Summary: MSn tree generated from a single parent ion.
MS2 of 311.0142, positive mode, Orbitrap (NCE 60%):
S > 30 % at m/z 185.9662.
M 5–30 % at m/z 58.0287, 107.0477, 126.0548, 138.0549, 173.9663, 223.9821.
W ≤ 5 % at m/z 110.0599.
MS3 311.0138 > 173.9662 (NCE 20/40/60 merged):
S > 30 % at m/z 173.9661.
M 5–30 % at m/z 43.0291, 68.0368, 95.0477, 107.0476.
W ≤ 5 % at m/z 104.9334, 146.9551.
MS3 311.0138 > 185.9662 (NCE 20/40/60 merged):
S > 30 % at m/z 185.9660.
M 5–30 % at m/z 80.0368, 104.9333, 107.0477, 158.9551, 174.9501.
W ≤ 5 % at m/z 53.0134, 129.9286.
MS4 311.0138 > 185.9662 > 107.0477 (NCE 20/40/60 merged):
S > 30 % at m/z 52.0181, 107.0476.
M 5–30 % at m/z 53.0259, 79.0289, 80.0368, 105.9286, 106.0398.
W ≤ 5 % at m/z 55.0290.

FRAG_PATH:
C11H12BrN4O2+ -(C7H7NO2)-> C4H5BrN3+
C11H12BrN4O2+ -(C6H7NO2)-> C5H5BrN3+ -(Br)-> C5H5N3+
Question: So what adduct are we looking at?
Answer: [M+H]+
Question: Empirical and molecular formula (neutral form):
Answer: C11H11BrN4O2
Question: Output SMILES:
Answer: CN1C(=O)C2CN(c3ncc(Br)cn3)CC2C1=O
